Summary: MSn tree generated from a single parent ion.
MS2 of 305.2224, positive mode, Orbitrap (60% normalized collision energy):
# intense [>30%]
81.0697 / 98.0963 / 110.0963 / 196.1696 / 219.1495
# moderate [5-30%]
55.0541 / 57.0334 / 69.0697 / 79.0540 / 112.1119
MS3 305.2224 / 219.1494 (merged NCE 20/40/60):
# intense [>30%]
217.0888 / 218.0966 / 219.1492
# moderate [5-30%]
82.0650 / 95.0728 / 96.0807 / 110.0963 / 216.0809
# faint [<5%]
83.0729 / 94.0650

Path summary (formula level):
C18H29N2O2+, minus C5H10O gives C13H19N2O+
What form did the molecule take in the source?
[M+H]+
Based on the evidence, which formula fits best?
C18H28N2O2
Putative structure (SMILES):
Cc1cnccc1OCC1CCN(CC2CCCOC2)CC1
